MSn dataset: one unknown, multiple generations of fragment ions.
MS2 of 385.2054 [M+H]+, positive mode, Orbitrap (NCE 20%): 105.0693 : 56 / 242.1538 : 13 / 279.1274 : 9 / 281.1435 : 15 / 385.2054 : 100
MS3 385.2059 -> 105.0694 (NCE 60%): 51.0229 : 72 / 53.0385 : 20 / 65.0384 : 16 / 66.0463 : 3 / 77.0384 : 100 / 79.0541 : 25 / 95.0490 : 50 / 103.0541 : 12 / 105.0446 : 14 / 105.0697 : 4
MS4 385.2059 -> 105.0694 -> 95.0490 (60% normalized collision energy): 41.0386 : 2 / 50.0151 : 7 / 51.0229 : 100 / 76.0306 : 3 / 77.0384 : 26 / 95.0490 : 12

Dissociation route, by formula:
C21H29N4OS+ -(C13H20N4OS)-> C8H9+
formula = C21H28N4OS
smiles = Cc1ccc(CN(Cc2cc(=O)n3nc(C(C)C)sc3n2)CC(C)C)cc1
